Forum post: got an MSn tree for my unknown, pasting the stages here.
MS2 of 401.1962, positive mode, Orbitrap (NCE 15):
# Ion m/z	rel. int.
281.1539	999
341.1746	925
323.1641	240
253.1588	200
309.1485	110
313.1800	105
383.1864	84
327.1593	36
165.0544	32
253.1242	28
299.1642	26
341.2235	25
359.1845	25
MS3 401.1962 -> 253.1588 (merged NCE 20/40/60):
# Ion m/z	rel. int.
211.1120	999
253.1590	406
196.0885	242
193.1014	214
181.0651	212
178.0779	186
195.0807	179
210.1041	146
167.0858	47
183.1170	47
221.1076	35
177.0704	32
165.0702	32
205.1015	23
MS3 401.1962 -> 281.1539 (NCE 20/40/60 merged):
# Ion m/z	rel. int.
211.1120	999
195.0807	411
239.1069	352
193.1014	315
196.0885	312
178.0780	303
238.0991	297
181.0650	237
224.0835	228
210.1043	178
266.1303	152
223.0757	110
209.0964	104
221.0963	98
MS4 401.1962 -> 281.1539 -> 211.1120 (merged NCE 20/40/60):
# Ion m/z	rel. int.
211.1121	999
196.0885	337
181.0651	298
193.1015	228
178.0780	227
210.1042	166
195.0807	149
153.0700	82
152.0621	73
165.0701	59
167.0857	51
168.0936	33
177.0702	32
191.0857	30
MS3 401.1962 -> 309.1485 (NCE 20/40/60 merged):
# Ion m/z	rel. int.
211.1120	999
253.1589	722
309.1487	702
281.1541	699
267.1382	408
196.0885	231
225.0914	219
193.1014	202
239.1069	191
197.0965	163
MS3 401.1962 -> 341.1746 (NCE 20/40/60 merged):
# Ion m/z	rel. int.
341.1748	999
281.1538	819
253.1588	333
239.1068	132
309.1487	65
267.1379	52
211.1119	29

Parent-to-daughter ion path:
C23H29O6+ -(C5H8O5)-> C18H21O+
C23H29O6+ -(C4H8O4)-> C19H21O2+ -(C4H6O)-> C15H15O+
C23H29O6+ -(C3H8O3)-> C20H21O3+
C23H29O6+ -(C2H4O2)-> C21H25O4+
1. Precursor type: [M+H-H2O]+
2. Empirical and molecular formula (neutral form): C23H30O7
3. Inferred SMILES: COC(=O)C1(C)CCC(=O)C2(C)c3c(O)cc(C(C)C)cc3C(O)C(OC(C)=O)C12
